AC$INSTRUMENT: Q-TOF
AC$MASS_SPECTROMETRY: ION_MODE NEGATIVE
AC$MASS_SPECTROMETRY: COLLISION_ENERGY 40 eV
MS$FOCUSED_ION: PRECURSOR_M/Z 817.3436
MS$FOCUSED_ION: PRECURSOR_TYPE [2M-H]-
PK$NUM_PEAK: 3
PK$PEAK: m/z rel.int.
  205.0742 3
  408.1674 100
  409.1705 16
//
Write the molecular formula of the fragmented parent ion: C42H45N10O8-. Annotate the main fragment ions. 408.1674 C21H22N5O4-, 205.0742 C9H9N4O2-. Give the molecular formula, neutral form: C21H23N5O4. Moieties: amide; benzene ring; pyridine; pyrimidine. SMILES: n1cc(NC(=O)CC(NC(C)=O)c2ccc(C)cc2)cc2c(=O)n(C)c(=O)n(C)c12.
